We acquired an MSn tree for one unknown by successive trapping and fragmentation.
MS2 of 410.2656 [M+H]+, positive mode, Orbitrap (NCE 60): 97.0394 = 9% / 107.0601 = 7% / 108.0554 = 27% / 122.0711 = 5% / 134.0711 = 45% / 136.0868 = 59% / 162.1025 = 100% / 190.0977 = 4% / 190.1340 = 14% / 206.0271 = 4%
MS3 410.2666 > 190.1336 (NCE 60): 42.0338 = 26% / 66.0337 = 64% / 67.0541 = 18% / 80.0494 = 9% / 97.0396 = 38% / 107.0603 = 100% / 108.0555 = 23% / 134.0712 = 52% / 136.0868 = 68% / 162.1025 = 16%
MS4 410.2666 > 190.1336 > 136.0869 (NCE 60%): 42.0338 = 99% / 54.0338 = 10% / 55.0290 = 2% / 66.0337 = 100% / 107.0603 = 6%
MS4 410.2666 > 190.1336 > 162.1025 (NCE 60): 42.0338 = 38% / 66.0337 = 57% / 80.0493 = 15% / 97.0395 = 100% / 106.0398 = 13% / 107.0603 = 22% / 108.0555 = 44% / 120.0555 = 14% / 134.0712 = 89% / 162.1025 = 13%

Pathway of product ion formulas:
C22H32N7O+ -(C11H16N4O)-> C11H16N3+ -(C4H6)-> C7H10N3+
C22H32N7O+ -(C11H16N4O)-> C11H16N3+ -(C2H4)-> C9H12N3+
formula	C22H31N7O
smiles	Cc1cc(N2CCC(N(C)C(=O)C3CCCN(c4ncccn4)C3)CC2)nc(C)n1
